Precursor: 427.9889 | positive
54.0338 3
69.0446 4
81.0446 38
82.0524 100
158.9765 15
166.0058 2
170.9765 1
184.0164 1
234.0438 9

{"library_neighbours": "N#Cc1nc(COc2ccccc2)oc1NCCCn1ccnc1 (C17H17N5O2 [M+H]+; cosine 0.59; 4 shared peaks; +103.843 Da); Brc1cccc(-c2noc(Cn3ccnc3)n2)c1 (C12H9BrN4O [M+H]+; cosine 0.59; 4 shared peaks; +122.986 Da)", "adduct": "[M+H]+", "formula": "C18H13Cl4N3O", "fragments": "158.9765 C7H5Cl2+; 82.0524 C4H6N2+; 81.0446 C4H5N2+; 69.0446 C3H5N2+", "class": "Halobenzenes", "name": "oxiconazole", "smiles": "Clc1ccc(CON=C(Cn2ccnc2)c2ccc(Cl)cc2Cl)c(Cl)c1", "instrument": "Orbitrap ID-X", "collision_energy": "NCE 60"}
